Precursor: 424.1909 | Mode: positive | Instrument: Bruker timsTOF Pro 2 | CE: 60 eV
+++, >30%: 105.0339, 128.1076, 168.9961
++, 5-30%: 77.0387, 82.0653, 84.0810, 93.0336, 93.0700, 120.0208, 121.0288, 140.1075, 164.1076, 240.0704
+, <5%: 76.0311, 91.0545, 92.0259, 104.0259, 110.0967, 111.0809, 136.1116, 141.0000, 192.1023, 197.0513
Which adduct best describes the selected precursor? [M+H]+. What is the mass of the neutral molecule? 423.1828. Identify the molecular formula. C20H29N3O5S. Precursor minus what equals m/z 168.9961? C13H25N3O2. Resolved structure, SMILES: CCN(CC)S(=O)(=O)c1cccc(C(=O)NCC(=O)N2C3CCC2CC(O)C3)c1.
